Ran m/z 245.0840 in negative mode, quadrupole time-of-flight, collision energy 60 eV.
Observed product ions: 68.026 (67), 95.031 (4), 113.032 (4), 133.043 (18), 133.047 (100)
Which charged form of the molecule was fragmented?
[M-H]-
What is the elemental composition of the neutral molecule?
C12H11FN4O
Structure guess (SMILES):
O=C(NC1CCc2cc(F)ccc21)c1c[nH]nn1
